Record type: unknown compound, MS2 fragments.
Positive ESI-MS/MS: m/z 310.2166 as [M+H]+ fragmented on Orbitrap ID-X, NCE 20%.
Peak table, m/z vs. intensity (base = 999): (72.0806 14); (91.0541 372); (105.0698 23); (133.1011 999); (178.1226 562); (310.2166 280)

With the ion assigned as [M+H]+, the free molecule has mass 310.2166 - 1.0073 = 309.2093.
5 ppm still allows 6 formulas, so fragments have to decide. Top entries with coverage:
C21H27NO +0.2 ppm, 100%
C13H29ClFN5 -0.7 ppm, 29%
C18H28FNO2 -3.5 ppm, 100%
C16H27F4N +4.4 ppm, 1%
Coverage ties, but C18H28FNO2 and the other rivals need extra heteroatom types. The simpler C21H27NO is right (+0.2 ppm; RDBE 9).
Breaking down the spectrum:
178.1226 C11H16NO+, loss of C10H12
133.1011 C10H13+, loss of C11H15NO
91.0541 C7H7+, loss of C14H21NO; benzyl/tropylium
Match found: C21H27NO / CC(C)C(NC(=O)C(c1ccccc1)C(C)C)c1ccccc1
